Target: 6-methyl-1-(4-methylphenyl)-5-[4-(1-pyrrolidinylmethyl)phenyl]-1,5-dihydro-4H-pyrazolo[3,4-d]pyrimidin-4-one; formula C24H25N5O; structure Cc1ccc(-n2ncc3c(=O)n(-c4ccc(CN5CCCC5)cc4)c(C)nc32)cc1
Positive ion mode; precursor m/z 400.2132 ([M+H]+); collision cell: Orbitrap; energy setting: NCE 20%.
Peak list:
400.2127/100  329.1394/48
331.1548/3  70.0649/3
